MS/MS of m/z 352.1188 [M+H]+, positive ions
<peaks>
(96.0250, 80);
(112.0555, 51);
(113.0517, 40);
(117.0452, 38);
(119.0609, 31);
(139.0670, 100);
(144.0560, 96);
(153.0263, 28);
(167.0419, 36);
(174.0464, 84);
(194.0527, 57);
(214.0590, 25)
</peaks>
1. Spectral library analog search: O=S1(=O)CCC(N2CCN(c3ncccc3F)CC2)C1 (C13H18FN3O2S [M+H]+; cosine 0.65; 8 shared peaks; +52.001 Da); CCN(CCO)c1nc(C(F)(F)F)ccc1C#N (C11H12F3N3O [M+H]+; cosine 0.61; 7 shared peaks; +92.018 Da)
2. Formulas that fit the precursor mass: C12H19ClFN5O4 (+1.6 ppm), C16H13F4N5 (+2.3 ppm), C10H15F6N5O2 (-4.2 ppm); 85 CHNOPSFCl formulas within 10 ppm
3. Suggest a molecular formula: C16H13F4N5
4. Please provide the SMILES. N#Cc1ccc(C(F)(F)F)nc1N1CCN(c2ncccc2F)CC1
5. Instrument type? Bruker timsTOF Pro 2
6. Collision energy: 60 eV
7. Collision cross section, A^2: 173.8
